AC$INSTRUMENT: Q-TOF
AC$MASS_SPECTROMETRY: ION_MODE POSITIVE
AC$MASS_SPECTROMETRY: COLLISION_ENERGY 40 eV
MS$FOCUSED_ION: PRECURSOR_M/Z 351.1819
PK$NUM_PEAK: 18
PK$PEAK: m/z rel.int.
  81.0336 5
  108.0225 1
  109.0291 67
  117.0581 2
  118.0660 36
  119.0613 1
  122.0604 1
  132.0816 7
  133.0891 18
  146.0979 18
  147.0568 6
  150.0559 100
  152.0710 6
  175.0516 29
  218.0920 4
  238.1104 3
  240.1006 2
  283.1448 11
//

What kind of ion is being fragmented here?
[M+H]+
Formula:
C20H22N4O2
What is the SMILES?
CC1Cc2ccccc2N1Cc1occc1C(=O)NCCn1ccnc1
